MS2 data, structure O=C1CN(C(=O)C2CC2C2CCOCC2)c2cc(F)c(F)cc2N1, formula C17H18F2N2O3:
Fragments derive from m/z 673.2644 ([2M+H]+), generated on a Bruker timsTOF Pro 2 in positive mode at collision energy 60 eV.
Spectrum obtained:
Tall (> 30 %) at m/z 123.080 109.065 118.075 135.079.
CCS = 233.7
